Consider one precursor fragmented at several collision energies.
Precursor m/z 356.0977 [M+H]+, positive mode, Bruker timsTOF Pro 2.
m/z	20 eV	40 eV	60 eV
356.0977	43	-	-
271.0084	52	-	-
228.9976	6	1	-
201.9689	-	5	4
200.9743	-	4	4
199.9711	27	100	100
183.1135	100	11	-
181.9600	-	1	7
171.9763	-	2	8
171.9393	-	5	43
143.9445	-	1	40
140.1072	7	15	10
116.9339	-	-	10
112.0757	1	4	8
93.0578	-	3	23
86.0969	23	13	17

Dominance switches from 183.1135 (C9H15N2O2+) to 199.9711 (C7H7BrNO+) across the collision energy range.
FRAGMENTS	271.0084 C10H12BrN2O2+, 199.9711 C7H7BrNO+, 183.1135 C9H15N2O2+, 171.9393 C5H3BrNO+, 143.9445 C4H3BrN+, 140.1072 C8H14NO+, 93.0578 C6H7N+, 86.0969 C5H12N+
FORMULA	C15H22BrN3O2
SMILES	CCn1cc(Br)cc1C(=O)NCCC(=O)N1CCCCC1
